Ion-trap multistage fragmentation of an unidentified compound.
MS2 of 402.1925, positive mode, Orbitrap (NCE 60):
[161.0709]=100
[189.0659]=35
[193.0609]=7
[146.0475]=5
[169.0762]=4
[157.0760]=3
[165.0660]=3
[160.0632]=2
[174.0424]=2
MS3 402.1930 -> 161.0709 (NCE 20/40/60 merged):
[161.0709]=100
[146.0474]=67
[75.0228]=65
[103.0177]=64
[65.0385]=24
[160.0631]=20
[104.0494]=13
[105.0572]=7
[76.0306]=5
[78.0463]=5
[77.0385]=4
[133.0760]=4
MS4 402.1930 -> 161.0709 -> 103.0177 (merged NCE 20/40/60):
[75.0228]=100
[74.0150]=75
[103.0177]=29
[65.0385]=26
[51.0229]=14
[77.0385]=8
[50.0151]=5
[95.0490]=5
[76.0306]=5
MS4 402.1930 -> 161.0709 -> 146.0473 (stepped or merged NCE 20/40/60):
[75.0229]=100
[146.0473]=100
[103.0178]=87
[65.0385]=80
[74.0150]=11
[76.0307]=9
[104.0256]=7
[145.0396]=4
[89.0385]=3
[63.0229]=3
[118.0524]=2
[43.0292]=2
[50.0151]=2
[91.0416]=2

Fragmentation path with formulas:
C23H24N5O2+ -(C14H15N3O)-> C9H9N2O+ -(C2H6N2)-> C7H3O+
C23H24N5O2+ -(C14H15N3O)-> C9H9N2O+ -(CH3)-> C8H6N2O+
adduct	[M+H]+
formula	C23H23N5O2
smiles	Cn1c(=O)c2ccc(C(=O)N3CCC(c4ccc5cccnc5n4)CC3)cc2n1C
